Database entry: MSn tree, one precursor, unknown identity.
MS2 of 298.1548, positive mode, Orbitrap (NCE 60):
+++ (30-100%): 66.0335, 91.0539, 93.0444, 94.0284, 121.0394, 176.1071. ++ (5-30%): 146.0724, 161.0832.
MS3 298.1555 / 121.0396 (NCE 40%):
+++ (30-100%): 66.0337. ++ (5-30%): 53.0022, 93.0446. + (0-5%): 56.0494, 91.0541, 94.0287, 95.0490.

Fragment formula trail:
C17H20N3O2+, minus C11H15NO gives C6H5N2O+
ADDUCT: [M+H]+
FORMULA: C17H19N3O2
SMILES: COc1ccc(C2CCCN2C(=O)c2cncnc2C)cc1
